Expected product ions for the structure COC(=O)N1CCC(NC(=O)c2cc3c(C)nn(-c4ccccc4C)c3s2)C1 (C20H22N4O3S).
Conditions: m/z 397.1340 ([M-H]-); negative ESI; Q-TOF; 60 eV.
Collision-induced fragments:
94.9844/100
135.0023/6 C6H3N2S-
136.0106/67 C6H4N2S-
154.0670/5
185.0321/2
227.0667/32 C13H11N2S-
CCS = 208.7
